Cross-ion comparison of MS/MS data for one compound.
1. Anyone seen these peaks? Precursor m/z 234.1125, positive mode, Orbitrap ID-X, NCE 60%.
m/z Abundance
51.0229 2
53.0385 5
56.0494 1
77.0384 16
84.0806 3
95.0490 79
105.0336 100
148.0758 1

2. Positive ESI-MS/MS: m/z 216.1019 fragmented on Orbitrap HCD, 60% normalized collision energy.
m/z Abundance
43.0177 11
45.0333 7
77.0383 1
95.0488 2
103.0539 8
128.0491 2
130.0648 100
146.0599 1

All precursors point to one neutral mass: 233.1052 from 234.1125 as [M+H]+, 233.1052 from 216.1019 as [M+H-H2O]+.
1. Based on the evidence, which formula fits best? C13H15NO3
2. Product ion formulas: from the [M+H]+ precursor, 105.0336 C7H5O+, 95.0490 C6H7O+, 84.0806 C5H10N+, 77.0384 C6H5+, 53.0385 C4H5+
3. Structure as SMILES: OC(=O)C1CCCN(C(=O)c2ccccc2)C1
4. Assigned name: 1-Benzoylpiperidine-3-carboxylic acid
